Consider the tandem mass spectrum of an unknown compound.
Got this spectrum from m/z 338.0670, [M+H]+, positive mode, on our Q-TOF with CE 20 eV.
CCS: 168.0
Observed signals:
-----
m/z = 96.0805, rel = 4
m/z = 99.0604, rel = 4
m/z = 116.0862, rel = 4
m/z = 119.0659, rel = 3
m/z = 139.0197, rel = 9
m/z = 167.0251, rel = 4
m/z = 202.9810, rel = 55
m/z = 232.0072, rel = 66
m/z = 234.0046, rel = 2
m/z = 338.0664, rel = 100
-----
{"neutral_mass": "337.0596", "precursor_ion": "C13H15F3NO4S+", "fragments": "232.0072 C8H7FNO4S+, 202.9810 C7H4FO4S+, 116.0862 C6H11FN+, 99.0604 C6H8F+, 96.0805 C6H10N+", "formula": "C13H14F3NO4S", "rdbe": "6", "groups": "carboxylic acid, sulfonamide, benzene ring, aryl fluoride", "smiles": "CC1(CC(F)F)CN(S(=O)(=O)c2ccc(C(=O)O)c(F)c2)C1"}
